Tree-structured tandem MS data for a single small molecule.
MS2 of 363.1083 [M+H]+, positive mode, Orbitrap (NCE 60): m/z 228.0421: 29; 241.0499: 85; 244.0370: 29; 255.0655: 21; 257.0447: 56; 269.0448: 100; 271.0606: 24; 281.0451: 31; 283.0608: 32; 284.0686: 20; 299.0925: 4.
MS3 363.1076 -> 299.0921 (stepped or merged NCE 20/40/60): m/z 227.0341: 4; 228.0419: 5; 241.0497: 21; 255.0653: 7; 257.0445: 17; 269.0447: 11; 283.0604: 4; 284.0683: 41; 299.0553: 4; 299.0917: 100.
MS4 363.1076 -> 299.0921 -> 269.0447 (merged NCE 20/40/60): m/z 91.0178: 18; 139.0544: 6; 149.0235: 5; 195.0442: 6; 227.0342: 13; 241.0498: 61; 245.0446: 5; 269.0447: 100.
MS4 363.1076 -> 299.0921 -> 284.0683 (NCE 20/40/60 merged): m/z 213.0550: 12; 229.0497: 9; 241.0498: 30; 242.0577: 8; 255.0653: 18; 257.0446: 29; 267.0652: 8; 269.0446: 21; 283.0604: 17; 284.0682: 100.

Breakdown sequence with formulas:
C18H19O8+ -(CH4O3)-> C17H15O5+ -(C2H6)-> C15H9O5+
C18H19O8+ -(CH4O3)-> C17H15O5+ -(CH3)-> C16H12O5+
What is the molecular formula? C18H18O8
Predicted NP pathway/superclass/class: Polyketides > Xanthones
Compound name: Secosterigmatocystin
Structure, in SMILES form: COc1cc(O)c(C(CO)C(O)CO)c2oc3cccc(O)c3c(=O)c12
Which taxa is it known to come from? Bipolaris sorokiniana, Aspergillus nidulans
